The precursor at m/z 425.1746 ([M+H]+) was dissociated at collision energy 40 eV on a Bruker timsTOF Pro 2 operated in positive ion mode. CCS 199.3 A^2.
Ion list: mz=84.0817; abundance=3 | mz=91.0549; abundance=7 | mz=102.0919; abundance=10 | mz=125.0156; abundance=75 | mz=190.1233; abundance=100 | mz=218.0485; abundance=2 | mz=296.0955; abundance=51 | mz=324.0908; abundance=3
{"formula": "C23H25ClN4O2", "smiles": "O=C(Nc1cnn(Cc2ccc(Cl)cc2)c1)C(c1ccccc1)N1CCC(O)CC1", "name": "N-{1-[(4-chlorophenyl)methyl]-1H-pyrazol-4-yl}-2-(4-hydroxypiperidin-1-yl)-2-phenylacetamide"}
